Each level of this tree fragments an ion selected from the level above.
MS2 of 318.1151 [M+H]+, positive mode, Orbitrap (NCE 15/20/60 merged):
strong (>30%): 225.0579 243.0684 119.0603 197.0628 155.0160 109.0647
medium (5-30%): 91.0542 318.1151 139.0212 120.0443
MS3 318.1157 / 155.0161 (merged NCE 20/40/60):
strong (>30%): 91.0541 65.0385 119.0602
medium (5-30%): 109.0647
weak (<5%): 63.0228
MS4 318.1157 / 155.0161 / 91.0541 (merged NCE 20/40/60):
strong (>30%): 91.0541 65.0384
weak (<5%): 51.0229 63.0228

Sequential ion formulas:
C17H20NO3S+, minus C10H13NO gives C7H7O2S+, minus O2S gives C7H7+
1. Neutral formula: C17H19NO3S
2. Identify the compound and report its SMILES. Cc1ccc(S(=O)(=O)CCCC(=O)Nc2ccccc2)cc1
3. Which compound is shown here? N-phenyl-4-tosylbutanamide
